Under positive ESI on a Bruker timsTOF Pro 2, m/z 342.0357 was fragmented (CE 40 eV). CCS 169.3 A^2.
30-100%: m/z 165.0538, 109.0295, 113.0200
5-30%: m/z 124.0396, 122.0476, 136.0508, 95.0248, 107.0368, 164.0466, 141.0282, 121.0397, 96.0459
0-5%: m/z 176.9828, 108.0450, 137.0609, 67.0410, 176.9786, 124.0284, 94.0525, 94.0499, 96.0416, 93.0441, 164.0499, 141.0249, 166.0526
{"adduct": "[M+H]+", "formula": "C13H9F2N3O4S", "precursor_ion": "C13H10F2N3O4S+", "fragments": "136.0508 C6H6N3O+, 122.0476 C6H6N2O+, 113.0200 C6H3F2+", "smiles": "Cc1occc1-c1nnc(NS(=O)(=O)c2cc(F)ccc2F)o1"}
